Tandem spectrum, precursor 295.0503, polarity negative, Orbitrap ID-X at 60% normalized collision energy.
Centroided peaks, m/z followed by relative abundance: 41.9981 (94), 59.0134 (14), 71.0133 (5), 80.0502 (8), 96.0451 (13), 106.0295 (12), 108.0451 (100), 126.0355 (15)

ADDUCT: [M+Cl]-
CANDIDATE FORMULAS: C10H13FN2O5 (+0.2 ppm), C8H15F3N2O2S (+1.0 ppm), C6H18ClN4O3P (+1.5 ppm), C11H17O5P (-1.8 ppm); 15 CHNOPSFCl formulas within 5 ppm
FORMULA: C10H13FN2O5
DIAGNOSTIC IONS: 41.9981 = cyanate
CLASS: Nucleosides, nucleotides, and analogues > Pyrimidine nucleosides > Pyrimidine 2-deoxyribonucleosides
SMILES: CC1(F)C(O)C(CO)OC1n1ccc(=O)[nH]c1=O
